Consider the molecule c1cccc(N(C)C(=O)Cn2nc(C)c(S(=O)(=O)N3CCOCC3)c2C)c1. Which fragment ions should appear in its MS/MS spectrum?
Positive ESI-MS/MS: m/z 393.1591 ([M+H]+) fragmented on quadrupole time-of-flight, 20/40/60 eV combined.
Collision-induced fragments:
393.160 (999), 306.092 (468), 260.086 (239), 173.039 (97), 171.023 (102), 134.061 (292), 120.082 (141), 106.066 (115)
Ion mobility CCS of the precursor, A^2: 194.6
